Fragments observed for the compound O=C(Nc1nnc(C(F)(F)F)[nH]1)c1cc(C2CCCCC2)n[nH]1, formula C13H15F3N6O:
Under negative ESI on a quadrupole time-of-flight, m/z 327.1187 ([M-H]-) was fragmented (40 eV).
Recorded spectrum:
Strong, > 30 %: [151.0240, 177.0031]
Medium, 5–30 %: [284.1142, 327.1189]
Weak, ≤ 5 %: [149.1082]
CCS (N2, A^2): 176.6
